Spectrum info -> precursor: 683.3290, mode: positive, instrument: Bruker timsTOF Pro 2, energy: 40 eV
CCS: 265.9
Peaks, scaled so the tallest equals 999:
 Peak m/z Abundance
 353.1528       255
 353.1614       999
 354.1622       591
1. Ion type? [2M+Na]+
2. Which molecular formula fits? C17H22N4O3
